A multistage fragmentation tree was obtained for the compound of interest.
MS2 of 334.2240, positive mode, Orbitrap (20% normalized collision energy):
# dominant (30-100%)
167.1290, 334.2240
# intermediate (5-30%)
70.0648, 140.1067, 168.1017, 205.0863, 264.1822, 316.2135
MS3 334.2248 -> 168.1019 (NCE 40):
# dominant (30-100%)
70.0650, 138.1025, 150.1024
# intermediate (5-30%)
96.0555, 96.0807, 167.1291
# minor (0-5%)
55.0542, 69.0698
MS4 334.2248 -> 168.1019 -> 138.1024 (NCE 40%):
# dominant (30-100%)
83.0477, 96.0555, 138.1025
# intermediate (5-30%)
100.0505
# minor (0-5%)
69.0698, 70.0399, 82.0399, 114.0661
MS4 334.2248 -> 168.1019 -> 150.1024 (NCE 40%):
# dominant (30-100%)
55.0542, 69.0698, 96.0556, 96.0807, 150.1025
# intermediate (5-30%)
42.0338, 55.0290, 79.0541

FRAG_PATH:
C17H28N5O2+ -(C8H14N4)-> C9H14NO2+
Precursor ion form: [M+H]+. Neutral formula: C17H27N5O2. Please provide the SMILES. CCCC(=O)N1CCCC1C(=O)NCc1nnc2n1CCCCC2.
